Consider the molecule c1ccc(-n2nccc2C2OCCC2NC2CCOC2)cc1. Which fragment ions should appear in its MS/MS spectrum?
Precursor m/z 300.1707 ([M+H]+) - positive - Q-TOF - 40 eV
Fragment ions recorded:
Mass,rel_int,label
117.058,19,
130.066,78,
145.077,28,C9H9N2+
157.076,100,C10H9N2+
167.074,11,C12H9N+
168.081,33,C12H10N+
171.092,7,C11H11N2+
175.087,36,C10H11N2O+
183.092,10,C12H11N2+
185.107,6,C12H13N2+
195.093,13,C13H11N2+
198.105,5,C12H12N3+
200.119,10,C12H14N3+
212.119,7,C13H14N3+
CCS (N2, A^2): 166.4
